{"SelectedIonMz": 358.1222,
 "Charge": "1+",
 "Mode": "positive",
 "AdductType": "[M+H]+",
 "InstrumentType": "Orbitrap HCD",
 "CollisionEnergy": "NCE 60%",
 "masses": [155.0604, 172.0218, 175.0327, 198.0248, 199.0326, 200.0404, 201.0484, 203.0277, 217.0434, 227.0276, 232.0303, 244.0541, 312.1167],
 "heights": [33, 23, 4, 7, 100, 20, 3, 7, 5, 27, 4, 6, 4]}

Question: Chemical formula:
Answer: C18H19N3O3S
Question: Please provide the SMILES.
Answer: CCC(C)C(NC(=O)c1ccc2nc(-n3cccc3)sc2c1)C(=O)O
